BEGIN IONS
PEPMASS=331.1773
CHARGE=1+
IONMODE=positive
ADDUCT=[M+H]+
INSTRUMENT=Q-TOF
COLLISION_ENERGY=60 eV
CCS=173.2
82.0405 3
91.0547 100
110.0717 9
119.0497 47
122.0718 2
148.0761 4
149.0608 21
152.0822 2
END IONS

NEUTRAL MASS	330.1692
CANDIDATE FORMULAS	C15H27N2O4P (-2.5 ppm), C17H22N4O3 (+2.5 ppm), C16H27ClN2O3 (-3.0 ppm), C17H30O2S2 (+3.9 ppm); 39 CHNOPSFCl formulas within 10 ppm
FORMULA	C17H22N4O3
SMILES	COCc1ccccc1C(=O)N(C)CC1OCCC1c1ncn[nH]1
NAME	2-(methoxymethyl)-N-methyl-N-{[(2S,3S)-3-(1H-1,2,4-triazol-5-yl)oxolan-2-yl]methyl}benzamide
